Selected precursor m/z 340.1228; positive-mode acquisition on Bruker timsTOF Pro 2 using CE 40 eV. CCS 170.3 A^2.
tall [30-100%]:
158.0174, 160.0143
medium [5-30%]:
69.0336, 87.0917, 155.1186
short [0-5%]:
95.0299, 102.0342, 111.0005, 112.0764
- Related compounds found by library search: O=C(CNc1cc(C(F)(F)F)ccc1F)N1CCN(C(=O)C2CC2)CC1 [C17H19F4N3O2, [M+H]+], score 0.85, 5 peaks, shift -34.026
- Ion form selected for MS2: [M+H]+
- Candidate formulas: C11H22ClF4N3S (-1.1 ppm), C16H19ClFN3O2 (+1.6 ppm), C14H15F2N5O3 (+3.6 ppm), C11H21F4NO4S (+8.2 ppm); 63 CHNOPSFCl formulas within 10 ppm
- Neutral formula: C16H19ClFN3O2
- Fragment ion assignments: 158.0174 C7H6ClFN+; 155.1186 C8H15N2O+; 87.0917 C4H11N2+; 69.0336 C4H5O+
- Which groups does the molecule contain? amide; aniline nitrogen; benzene ring; piperazine; aryl fluoride; aryl chloride
- Canonical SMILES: O=C(CNc1c(F)cccc1Cl)N1CCN(C(=O)C2CC2)CC1
